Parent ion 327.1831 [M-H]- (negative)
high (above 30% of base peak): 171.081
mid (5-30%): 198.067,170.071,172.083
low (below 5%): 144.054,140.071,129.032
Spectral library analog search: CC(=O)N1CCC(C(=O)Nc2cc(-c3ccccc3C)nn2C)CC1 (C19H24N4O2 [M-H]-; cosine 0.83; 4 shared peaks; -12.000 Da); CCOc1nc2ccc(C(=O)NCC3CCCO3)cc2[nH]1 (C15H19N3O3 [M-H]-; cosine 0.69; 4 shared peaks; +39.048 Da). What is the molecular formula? C18H24N4O2. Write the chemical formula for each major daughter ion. 198.067 C11H8N3O-, 170.071 C10H8N3-. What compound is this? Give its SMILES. Cn1c(C2CC2)nc2cc(NC(=O)CNC(=O)C(C)(C)C)ccc21. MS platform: Bruker timsTOF Pro 2. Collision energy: 60 eV. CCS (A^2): 196.6.
